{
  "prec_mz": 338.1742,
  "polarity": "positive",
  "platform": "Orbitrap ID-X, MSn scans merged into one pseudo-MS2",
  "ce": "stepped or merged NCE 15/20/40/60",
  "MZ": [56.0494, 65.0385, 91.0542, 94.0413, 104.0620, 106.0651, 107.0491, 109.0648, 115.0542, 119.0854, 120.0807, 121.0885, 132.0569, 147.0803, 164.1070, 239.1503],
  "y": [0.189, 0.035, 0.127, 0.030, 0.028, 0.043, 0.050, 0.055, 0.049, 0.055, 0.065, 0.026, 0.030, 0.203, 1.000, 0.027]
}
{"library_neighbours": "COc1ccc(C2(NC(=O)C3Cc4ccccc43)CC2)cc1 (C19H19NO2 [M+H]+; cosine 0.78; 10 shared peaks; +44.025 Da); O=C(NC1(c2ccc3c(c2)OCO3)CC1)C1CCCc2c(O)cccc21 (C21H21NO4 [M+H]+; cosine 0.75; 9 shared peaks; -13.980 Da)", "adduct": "[M+H]+", "formula": "C21H23NO3", "diagnostic_ions": "91.0542 = benzyl/tropylium", "smiles": "COc1cccc(C2(NC(=O)C3CCCc4c(O)cccc43)CC2)c1"}
